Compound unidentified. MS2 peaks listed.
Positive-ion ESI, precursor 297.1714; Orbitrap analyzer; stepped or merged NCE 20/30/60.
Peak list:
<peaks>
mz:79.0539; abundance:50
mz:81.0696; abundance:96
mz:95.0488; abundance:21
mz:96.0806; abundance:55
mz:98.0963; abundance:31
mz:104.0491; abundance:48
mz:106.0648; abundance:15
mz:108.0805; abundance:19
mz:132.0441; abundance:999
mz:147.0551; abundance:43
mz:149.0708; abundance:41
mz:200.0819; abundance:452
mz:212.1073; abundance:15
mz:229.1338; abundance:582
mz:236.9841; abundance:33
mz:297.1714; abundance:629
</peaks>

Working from [M+H]+: M = 297.1714 - 1.0073 = 296.1641 Da.
9 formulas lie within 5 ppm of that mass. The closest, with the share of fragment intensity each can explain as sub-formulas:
C17H20N4O +1.4 ppm, 99%
C14H21FN4O2 -2.5 ppm, 57%
C15H25N2O2P -4.2 ppm, 57%
Most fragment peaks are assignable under C17H20N4O, so it is kept (+1.4 ppm, RDBE 10).
Diagnostic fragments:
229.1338 C14H17N2O+, loss of C3H4N2
200.0819 C11H10N3O+, loss of C6H11N
132.0441 C8H6NO+, loss of C9H15N3
104.0491 C7H6N+, loss of C10H15N3O
96.0806 C6H10N+, loss of C11H11N3O
81.0696 C6H9+, loss of C11H12N4O
79.0539 C6H7+, loss of C11H14N4O
Q: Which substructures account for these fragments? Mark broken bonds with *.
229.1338 *Cc1cccc(NC(=O)N2C3CCC2CC3)c1
200.0819 *C(=O)Nc1cccc(Cn2ccnc2)c1
132.0441 *Cc1cccc(NC(*)=O)c1
104.0491 *Cc1cccc(N*)c1
Verdict: O=C(Nc1cccc(Cn2ccnc2)c1)N1C2CCC1CC2 (formula C17H20N4O).
